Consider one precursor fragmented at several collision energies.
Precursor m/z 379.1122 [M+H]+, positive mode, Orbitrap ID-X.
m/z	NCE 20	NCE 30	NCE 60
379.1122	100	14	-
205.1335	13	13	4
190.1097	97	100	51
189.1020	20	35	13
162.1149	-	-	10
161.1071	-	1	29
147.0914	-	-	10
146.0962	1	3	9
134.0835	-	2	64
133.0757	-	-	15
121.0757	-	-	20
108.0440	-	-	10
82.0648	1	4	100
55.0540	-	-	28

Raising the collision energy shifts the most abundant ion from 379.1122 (C18H20FN2O4S+) to 82.0648 (C5H8N+).
- Top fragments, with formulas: 190.1097 C11H14N2O+, 189.1020 C11H13N2O+, 162.1149 C10H14N2+, 161.1071 C10H13N2+, 134.0835 C8H10N2+, 133.0757 C8H9N2+, 121.0757 C7H9N2+, 82.0648 C5H8N+
- Give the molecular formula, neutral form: C18H19FN2O4S
- Best-matching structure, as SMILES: COc1ccc(F)cc1S(=O)(=O)Nc1ccc(N2CCCCC2=O)cc1
